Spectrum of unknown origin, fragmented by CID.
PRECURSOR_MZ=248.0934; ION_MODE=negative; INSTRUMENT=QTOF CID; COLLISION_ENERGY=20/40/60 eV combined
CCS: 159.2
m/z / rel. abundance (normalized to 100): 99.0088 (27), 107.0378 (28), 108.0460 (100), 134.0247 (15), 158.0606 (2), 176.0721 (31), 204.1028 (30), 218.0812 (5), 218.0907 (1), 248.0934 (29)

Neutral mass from [M-H]-: 248.0934 + 1.0073 = 249.1007 Da.
The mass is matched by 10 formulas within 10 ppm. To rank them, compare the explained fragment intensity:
C13H15NO4 +2.3 ppm, 99%
C7H16N5O3P +6.4 ppm, 93%
C8H16ClN5O2 +5.7 ppm, 92%
C10H16FNO5 -2.3 ppm, 77%
C11H12FN5O -7.7 ppm, 73%
Fragment-based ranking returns C13H15NO4; error = +2.3 ppm, RDBE = 7.
How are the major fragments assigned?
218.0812 C12H12NO3-, loss of formaldehyde (CH2O)
204.1028 C12H14NO2-, loss of carbon dioxide (CO2)
176.0721 C10H10NO2-, loss of C3H4O2
134.0247 C7H4NO2-, loss of C6H10O2
108.0460 C6H6NO-, loss of C7H8O3
107.0378 C6H5NO-, loss of C7H9O3
99.0088 C4H3O3-, loss of C9H11NO
So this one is 1-(2-ethoxyphenyl)-5-oxopyrrolidine-3-carboxylic acid, C13H15NO4, with SMILES CCOc1ccccc1N1CC(C(=O)O)CC1=O.
